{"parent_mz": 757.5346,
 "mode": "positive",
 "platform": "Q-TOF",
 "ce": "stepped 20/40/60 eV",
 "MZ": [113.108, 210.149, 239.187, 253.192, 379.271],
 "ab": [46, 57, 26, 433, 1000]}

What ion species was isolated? [2M+H]+
Chemical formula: C20H34N4O3
Functional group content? amide; alcohol; tertiary amine
Structure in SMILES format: CC(C)(C)c1nc(CN2CCCN(C(=O)C(O)C3CCCCC3)CC2)no1
Name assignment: 1-{4-[(5-tert-butyl-1,2,4-oxadiazol-3-yl)methyl]-1,4-diazepan-1-yl}-2-cyclohexyl-2-hydroxyethan-1-one
